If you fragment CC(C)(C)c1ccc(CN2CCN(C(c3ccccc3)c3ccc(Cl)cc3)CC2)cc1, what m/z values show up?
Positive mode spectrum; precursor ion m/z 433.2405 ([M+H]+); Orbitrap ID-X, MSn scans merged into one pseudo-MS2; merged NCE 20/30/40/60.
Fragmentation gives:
87.0228 (2) [C7H3+]; 115.0541 (7) [C9H7+]; 139.0542 (6); 147.1167 (2) [C11H15+]; 163.0542 (6) [C13H7+]; 164.0620 (14) [C13H8+]; 165.0698 (100) [C13H9+]; 166.0776 (78) [C13H10+]; 183.0804 (3) [C10H14ClN+]; 201.0465 (92) [C13H10Cl+]
